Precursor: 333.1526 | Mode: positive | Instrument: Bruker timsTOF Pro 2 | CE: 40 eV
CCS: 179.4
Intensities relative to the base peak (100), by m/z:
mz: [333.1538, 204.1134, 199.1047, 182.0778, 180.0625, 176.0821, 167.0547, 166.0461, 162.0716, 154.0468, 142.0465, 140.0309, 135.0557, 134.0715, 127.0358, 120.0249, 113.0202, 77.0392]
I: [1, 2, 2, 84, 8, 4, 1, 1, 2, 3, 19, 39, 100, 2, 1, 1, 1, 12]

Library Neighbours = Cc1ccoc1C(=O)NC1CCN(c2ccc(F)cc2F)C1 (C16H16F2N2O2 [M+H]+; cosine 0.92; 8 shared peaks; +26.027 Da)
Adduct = [M+H]+
Neutral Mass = 332.1449
Candidate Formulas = C17H18F2N4O (+1.4 ppm), C9H25FN6O2S2 (-3.4 ppm), C15H24O8 (-5.4 ppm); 52 CHNOPSFCl formulas within 10 ppm
Formula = C17H18F2N4O
Smiles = O=C(NC1CCN(c2ccc(F)cc2F)C1)c1cc(C2CC2)[nH]n1
